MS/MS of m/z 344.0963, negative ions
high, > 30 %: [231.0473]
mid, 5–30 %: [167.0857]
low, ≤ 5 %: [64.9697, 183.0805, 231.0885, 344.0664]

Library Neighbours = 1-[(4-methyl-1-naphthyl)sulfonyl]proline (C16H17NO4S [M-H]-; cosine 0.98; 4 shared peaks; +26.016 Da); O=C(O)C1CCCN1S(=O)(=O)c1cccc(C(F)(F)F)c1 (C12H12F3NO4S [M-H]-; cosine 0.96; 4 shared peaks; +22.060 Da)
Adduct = [M-H]-
Neutral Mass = 345.1035
Candidate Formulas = C18H19NO4S (+0.3 ppm), C21H16ClN3 (+0.9 ppm), C13H14F3N5O3 (-3.8 ppm), C11H16FN7O3S (+4.8 ppm); 38 CHNOPSFCl formulas within 5 ppm
Formula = C18H19NO4S
Smiles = c1cc(-c2ccc(S(=O)(=O)N3CCCC3C(=O)O)cc2)ccc1C
Instrument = Orbitrap ID-X
Collision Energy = NCE 30%
